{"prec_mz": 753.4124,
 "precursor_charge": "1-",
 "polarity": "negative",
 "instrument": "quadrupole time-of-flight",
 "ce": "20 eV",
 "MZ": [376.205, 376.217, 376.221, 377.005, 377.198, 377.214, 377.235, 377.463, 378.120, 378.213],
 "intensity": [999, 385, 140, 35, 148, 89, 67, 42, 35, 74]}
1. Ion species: [2M-H]-
2. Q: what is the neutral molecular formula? C23H27N3O2
3. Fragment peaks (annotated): 376.205 C23H26N3O2-
4. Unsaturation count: 12
